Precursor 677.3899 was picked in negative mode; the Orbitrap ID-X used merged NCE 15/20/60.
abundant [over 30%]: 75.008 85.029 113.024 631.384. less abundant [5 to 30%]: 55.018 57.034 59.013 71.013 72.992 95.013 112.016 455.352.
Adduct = [M+HCOO]-
Formula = C36H56O9
Fragments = 631.384 C36H55O9-, 113.024 C5H5O3-, 95.013 C5H3O2-, 85.029 C4H5O2-, 75.008 C2H3O3-
Class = Terpene glycosides
Np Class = Terpenoids; Triterpenoids
Smiles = CC1(C)CCC2(C(=O)O)CCC3(C)C(=CCC4C5(C)CCC(OC6OC(C(=O)O)C(O)C(O)C6O)C(C)(C)C5CCC43C)C2C1
Name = Calenduloside E
